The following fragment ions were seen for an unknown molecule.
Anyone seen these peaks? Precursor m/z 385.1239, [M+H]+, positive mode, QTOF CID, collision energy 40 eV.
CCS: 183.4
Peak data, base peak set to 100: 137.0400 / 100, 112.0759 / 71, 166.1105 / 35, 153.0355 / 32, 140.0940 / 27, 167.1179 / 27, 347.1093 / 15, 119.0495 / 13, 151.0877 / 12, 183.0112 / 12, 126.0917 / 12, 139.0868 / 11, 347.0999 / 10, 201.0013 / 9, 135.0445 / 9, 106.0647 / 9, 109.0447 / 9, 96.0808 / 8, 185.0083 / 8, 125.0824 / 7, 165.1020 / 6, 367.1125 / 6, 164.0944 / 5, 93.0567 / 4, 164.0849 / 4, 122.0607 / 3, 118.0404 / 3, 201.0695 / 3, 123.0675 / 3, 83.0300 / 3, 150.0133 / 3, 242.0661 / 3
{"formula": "C17H21FN2O5S", "smiles": "C1CC2(CCN(C)C2=O)CCN1S(=O)(=O)c1cc(C)cc(C(=O)O)c1F"}
